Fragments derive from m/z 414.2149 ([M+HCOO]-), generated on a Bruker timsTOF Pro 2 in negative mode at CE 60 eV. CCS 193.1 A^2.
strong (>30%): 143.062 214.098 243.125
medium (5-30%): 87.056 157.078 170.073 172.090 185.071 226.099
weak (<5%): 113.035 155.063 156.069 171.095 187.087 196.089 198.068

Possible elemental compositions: C20H27N5O2 (+0.6 ppm), C16H32FNO7 (+1.1 ppm), C12H31N7O4S (+2.4 ppm), C17H33F2NO3S (+4.8 ppm); 33 CHNOPSFCl formulas within 10 ppm
Formula: C20H27N5O2
Count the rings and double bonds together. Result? 10
Tentative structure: [nH]1nccc1-c1ccc(CNC(=O)CCNC(=O)NC2CCCCC2)cc1
